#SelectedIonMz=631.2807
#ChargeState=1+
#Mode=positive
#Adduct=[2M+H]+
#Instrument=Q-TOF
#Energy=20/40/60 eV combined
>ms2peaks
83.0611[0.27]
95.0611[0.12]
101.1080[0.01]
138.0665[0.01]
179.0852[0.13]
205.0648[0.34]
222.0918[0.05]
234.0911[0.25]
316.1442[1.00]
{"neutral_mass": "315.1365", "formula": "C12H21N5O3S", "groups": "sulfonamide, urea, pyrazole", "smiles": "N1(S(C)(=O)=O)CCCN(C(=O)NCc2cn[nH]c2C)CC1"}
